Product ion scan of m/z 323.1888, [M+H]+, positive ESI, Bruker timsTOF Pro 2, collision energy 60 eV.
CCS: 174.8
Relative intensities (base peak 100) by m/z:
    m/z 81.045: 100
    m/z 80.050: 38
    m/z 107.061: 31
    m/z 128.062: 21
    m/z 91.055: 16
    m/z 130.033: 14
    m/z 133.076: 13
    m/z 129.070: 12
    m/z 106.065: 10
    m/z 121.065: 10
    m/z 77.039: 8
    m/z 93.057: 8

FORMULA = C19H22N4O
SMILES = O=C(NC1C2Cc3ccccc3C21)N1CCCC(c2cn[nH]c2)C1
